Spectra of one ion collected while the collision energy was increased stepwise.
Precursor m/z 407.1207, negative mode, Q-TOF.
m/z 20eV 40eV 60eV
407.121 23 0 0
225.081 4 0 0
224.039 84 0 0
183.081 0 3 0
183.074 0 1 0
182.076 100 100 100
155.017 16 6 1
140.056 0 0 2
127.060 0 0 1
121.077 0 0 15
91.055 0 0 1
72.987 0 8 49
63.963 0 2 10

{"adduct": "[M-H]-", "fragments": "224.039 C10H10NO3S-, 182.076 C8H12N3S-, 155.017 C7H7O2S-, 63.963 O2S-", "formula": "C18H24N4O3S2", "smiles": "O=C(NCCS(=O)(=O)Cc1ccccc1)Nc1nnc(C2CCCCC2)s1"}
